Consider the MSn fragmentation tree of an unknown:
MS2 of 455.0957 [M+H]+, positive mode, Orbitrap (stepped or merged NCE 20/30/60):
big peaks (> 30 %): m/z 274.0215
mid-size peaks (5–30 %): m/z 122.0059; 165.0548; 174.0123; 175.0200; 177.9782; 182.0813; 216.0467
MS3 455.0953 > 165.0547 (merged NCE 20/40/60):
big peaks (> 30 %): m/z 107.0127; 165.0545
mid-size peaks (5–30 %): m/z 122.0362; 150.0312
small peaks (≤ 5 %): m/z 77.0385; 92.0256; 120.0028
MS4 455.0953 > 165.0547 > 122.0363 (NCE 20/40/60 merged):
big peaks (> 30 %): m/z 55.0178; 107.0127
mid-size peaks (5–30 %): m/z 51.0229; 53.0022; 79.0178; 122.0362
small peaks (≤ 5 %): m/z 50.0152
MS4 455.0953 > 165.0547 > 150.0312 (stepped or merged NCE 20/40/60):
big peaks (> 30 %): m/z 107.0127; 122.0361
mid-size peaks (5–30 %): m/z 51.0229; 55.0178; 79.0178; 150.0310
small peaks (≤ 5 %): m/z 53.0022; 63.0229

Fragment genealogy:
C20H19N6O3S2+ -(C11H10N6S2)-> C9H9O3+ -(C2H3O)-> C7H6O2+
C20H19N6O3S2+ -(C11H10N6S2)-> C9H9O3+ -(CH3)-> C8H6O3+
FORMULA	C20H18N6O3S2
SMILES	n1nc(C)n2nc(-c3cccc(NC(=S)NC(=O)c4c(OC)cccc4OC)c3)sc12
NAME	2,6-dimethoxy-N-{[3-(3-methyl[1,2,4]triazolo[3,4-b][1,3,4]thiadiazol-6-yl)phenyl]carbamothioyl}benzamide
